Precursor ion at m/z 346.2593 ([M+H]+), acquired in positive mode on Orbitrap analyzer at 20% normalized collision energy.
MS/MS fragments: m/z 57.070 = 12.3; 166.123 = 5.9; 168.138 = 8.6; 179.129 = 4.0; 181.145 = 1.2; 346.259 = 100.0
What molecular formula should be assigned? C19H31N5O. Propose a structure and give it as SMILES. n1cnc(N(C)C)cc1N(C1CC1)C1CCN(C(=O)C(C)(C)C)CC1.
